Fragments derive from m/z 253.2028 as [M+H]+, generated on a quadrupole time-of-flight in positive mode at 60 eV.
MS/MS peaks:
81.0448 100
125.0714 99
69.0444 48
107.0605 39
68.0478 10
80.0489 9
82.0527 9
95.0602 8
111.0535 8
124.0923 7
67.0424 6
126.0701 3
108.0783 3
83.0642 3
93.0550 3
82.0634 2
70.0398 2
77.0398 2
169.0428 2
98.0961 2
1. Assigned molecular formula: C13H24N4O
2. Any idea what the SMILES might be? NC1CCCCCN(CC(O)Cn2cccn2)C1
